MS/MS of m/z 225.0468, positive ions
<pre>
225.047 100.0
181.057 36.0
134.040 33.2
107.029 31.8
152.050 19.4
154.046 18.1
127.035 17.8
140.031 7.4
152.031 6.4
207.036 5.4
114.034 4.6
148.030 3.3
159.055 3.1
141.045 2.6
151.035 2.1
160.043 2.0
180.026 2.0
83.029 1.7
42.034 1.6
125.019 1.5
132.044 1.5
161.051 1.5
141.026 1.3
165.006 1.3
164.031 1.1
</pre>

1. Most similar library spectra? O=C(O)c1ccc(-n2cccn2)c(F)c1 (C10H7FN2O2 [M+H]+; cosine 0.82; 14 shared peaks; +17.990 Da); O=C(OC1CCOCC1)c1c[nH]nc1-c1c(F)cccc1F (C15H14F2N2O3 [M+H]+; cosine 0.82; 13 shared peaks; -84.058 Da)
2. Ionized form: [M+H]+
3. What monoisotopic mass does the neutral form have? 224.0397
4. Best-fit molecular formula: C10H6F2N2O2
5. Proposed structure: c1(-c2[nH]ncc2C(=O)O)c(F)cccc1F
6. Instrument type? Orbitrap ID-X
7. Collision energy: NCE 20/30/45/60 merged
